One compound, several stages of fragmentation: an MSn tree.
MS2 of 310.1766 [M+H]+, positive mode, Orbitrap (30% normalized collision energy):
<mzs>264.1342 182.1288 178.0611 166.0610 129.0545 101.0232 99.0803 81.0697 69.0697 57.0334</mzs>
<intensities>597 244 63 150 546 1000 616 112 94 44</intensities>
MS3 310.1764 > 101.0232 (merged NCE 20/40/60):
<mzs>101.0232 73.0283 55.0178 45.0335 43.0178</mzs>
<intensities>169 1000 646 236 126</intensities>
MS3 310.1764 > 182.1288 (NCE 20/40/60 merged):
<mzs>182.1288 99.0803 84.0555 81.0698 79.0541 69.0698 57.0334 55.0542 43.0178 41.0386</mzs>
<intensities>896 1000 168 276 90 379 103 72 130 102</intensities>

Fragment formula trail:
C15H24N3O4+ -(C11H19N3O)-> C4H5O3+
C15H24N3O4+ -(C6H8O3)-> C9H16N3O+
Top-ranked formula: C15H23N3O4. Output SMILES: CCOC(=O)CCC(=O)Nc1cnn(CC2CCOCC2)c1.
